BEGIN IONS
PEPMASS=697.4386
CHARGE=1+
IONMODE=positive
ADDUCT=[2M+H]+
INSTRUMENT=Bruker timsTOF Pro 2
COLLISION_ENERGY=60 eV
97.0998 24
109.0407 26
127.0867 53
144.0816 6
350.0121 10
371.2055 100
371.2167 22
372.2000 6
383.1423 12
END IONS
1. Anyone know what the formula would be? C18H28N4O3
2. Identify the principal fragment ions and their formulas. 127.0867 C6H11N2O+, 109.0407 C5H5N2O+, 97.0998 C7H13+
3. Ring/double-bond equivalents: 7
4. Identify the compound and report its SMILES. Cn1cc(C(=O)NC2CCN(C(=O)OCC3CCCCC3)CC2)cn1
